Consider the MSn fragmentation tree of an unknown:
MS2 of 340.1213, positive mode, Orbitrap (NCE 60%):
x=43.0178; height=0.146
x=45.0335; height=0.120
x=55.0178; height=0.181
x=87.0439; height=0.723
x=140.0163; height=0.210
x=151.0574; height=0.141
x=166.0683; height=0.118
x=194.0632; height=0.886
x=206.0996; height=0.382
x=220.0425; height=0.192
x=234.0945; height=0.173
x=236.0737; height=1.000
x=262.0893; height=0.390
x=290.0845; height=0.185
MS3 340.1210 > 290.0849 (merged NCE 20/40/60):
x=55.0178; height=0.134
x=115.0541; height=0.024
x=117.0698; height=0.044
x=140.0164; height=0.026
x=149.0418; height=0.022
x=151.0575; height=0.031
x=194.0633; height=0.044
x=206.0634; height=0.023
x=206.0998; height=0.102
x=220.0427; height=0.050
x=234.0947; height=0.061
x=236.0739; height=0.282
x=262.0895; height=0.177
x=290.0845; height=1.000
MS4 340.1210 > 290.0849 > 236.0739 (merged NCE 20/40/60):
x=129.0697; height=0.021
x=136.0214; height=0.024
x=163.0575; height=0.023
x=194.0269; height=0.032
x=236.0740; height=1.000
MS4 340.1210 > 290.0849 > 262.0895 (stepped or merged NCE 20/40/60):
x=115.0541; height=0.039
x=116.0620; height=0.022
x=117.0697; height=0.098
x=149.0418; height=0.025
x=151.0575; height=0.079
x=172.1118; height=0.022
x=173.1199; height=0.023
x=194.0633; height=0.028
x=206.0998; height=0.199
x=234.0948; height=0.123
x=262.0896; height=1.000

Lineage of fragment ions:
C16H22NO5S+ -(CH6O2)-> C15H16NO3S+ -(C3H2O)-> C12H14NO2S+
C16H22NO5S+ -(CH6O2)-> C15H16NO3S+ -(CO)-> C14H16NO2S+
- How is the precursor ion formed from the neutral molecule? [M+H]+
- Identify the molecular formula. C16H21NO5S
- Assigned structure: COC(=O)c1c(NC(=O)CCCC(=O)O)sc2c1CCCCC2
